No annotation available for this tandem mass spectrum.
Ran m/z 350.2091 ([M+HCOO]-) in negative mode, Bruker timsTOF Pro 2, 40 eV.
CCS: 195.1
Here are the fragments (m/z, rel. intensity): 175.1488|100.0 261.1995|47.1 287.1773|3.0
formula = C17H27N3O2
smiles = Cc1cc(C(C)(C)C)cc(C)c1CCNC(=O)CNC(N)=O
